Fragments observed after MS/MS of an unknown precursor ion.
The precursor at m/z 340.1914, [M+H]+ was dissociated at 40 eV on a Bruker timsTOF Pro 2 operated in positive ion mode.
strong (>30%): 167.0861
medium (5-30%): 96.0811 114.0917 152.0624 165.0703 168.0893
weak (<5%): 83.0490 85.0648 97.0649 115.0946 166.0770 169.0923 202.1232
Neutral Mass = 339.1834
Precursor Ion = C21H26NO3+
Fragments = 202.1232 C13H16NO+; 167.0861 C13H11+; 166.0770 C13H10+; 165.0703 C13H9+; 114.0917 C6H12NO+; 96.0811 C6H10N+
Formula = C21H25NO3
Rdbe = 10
Groups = amide, alcohol, methoxy, benzene ring, piperidine
Smiles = COC1(CO)CCN(C(=O)C(c2ccccc2)c2ccccc2)CC1
Name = 1-[4-(hydroxymethyl)-4-methoxypiperidin-1-yl]-2,2-diphenylethan-1-one
